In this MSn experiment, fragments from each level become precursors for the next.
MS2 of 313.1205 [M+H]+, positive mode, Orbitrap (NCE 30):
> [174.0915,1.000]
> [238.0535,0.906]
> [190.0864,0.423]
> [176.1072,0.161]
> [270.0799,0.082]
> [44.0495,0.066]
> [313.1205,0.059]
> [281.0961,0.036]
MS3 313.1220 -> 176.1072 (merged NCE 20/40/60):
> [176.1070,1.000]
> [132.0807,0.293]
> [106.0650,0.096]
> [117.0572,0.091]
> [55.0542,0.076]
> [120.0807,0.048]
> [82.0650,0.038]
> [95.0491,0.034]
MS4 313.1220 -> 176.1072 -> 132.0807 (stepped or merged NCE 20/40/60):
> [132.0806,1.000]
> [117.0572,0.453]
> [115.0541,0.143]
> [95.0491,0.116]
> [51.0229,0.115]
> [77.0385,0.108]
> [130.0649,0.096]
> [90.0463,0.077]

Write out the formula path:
C14H21N2O4S+ -(C3H7NO3S)-> C11H14NO+ -(C2H4O)-> C9H10N+
1. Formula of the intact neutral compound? C14H20N2O4S
2. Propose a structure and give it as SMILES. S(=O)(=O)(NCCOC)c1ccc(N2CCCCC2=O)cc1
3. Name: N-(2-methoxyethyl)-4-(2-oxo-1-piperidinyl)benzenesulfonamide
